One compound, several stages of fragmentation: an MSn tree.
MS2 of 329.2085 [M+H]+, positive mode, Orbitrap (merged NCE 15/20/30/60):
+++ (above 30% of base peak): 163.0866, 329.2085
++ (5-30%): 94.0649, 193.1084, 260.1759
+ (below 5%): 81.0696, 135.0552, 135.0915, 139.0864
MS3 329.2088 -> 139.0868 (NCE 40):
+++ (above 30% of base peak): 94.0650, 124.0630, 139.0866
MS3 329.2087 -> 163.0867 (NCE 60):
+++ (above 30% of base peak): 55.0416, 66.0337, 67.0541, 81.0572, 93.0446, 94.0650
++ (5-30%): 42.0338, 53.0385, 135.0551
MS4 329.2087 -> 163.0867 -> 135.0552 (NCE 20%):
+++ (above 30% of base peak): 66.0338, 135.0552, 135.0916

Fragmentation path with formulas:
C17H25N6O+ -(C8H14N4)-> C9H11N2O+ -(C2H4)-> C7H7N2O+
Determine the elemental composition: C17H24N6O
Connectivity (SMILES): Cn1nc2c(c1C(=O)N1CCCC(Cn3ccnn3)C1)CCCC2
What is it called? 2-methyl-3-{3-[(1H-1,2,3-triazol-1-yl)methyl]piperidine-1-carbonyl}-4,5,6,7-tetrahydro-2H-indazole
